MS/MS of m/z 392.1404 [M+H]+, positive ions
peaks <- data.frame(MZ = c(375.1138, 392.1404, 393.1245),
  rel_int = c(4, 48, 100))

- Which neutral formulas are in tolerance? C19H23Cl2N5 (+0.2 ppm), C22H18FN3O3 (-0.2 ppm), C17H22ClN7S (-3.8 ppm); 64 CHNOPSFCl formulas within 5 ppm
- Top-ranked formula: C22H18FN3O3
- Major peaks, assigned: 375.1138 C22H16FN2O3+
- Proposed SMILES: NC(=O)c1cccc(Oc2ccc(NC(=O)C3CC3c3ccc(F)cc3)cn2)c1
- Give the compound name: 3-({5-[(1R,2R)-2-(4-fluorophenyl)cyclopropaneamido]pyridin-2-yl}oxy)benzamide
- MS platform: Orbitrap ID-X
- Collision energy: 20% (normalized)
